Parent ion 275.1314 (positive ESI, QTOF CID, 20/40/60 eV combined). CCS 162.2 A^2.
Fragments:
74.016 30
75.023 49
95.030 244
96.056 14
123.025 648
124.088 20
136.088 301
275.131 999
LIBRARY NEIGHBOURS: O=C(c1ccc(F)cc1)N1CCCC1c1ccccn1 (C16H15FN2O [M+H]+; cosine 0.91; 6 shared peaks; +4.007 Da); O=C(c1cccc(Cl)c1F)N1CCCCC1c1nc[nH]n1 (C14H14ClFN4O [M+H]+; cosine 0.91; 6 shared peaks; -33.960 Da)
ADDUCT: [M+H]+
FORMULA: C14H15FN4O
FRAGMENTS: 123.025 C7H4FO+; 95.030 C6H4F+; 75.023 C6H3+
SMILES: C1(n2c(C)nnc2CNC(=O)c2ccccc2F)CC1
